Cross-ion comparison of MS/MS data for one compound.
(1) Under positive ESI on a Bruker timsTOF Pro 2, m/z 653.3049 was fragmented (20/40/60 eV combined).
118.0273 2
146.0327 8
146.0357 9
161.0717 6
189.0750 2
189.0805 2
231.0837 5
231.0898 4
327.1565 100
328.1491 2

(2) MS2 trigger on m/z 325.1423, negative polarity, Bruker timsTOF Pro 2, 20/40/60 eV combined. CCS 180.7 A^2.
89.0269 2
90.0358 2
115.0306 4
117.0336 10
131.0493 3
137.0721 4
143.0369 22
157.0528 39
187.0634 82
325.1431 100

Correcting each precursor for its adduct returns 326.1488 from 653.3049 as [2M+H]+; 326.1496 from 325.1423 as [M-H]-.
Which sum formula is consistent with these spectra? C16H18N6O2. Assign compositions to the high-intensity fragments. from the [M-H]- precursor, 187.0634 C9H7N4O-; 157.0528 C8H5N4-; 143.0369 C7H3N4-; 137.0721 C7H9N2O-. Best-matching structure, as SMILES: Cc1n[nH]c(C)c1C1COCCN1C(=O)c1ccc2[nH]nnc2c1.
